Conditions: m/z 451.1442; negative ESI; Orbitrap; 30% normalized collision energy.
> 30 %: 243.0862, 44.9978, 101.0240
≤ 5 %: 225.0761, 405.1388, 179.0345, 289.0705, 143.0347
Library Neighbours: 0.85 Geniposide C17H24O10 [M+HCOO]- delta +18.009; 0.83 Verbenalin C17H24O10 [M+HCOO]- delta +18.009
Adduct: [M+HCOO]-
Neutral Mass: 406.1475
Candidate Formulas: C14H26N6O4S2 (+0.7 ppm), C17H26O11 (-3.7 ppm), C20H29Cl2FO3 (-4.4 ppm), C12H23N8O6P (-4.5 ppm); 79 CHNOPSFCl formulas within 5 ppm
Formula: C17H26O11
Fragments: 405.1388 C17H25O11-; 243.0862 C11H15O6-; 225.0761 C11H13O5-; 179.0345 C9H7O4-; 101.0240 C4H5O3-; 44.9978 CHO2-
Neutral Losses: CH2O2 (formic acid from the adduct) to 405.1388
Np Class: Terpenoids > Monoterpenoids > Iridoids monoterpenoids
Smiles: COC(=O)C1=COC(OC2OC(CO)C(O)C(O)C2O)C2C1C(O)CC2(C)O
Name: Shanzhiside methyl ester
